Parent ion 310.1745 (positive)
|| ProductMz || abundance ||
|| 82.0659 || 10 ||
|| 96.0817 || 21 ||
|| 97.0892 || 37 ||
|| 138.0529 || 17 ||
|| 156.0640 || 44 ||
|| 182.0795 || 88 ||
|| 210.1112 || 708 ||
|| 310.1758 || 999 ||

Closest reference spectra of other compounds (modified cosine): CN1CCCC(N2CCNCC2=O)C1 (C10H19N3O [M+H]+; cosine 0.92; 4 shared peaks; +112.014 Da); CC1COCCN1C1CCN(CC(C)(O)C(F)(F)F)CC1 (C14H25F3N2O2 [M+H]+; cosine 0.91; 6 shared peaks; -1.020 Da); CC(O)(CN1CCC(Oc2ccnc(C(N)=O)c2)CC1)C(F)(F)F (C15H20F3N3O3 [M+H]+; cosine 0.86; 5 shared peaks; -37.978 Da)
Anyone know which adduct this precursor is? [M+H]+
Anyone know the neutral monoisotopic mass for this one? 309.1664
Formula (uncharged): C13H22F3N3O2
Write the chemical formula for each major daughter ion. 210.1112 C9H15F3NO+; 182.0795 C7H11F3NO+; 156.0640 C5H9F3NO+; 97.0892 C6H11N+
Output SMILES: CC(O)(CN1CCCC(N2CCNCC2=O)C1)C(F)(F)F
MS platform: Bruker timsTOF Pro 2
Energy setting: 20/40/60 eV combined
CCS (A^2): 163.4
